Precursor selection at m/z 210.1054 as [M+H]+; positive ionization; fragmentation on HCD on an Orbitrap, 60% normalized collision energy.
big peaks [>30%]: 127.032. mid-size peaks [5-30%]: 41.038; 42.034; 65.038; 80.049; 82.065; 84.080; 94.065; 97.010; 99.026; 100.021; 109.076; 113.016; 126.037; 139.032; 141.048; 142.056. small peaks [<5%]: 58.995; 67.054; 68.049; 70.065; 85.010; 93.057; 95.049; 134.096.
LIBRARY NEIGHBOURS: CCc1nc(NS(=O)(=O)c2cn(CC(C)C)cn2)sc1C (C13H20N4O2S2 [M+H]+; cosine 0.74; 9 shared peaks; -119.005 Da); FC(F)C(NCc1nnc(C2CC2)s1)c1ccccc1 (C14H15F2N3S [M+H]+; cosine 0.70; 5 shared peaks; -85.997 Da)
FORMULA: C10H15N3S
FRAGMENTS: 141.048 C6H9N2S+, 139.032 C6H7N2S+, 127.032 C5H7N2S+, 84.080 C5H10N+, 41.038 C3H5+
SMILES: C=CCN1CCc2nc(N)sc2CC1
NAME: Talipexole
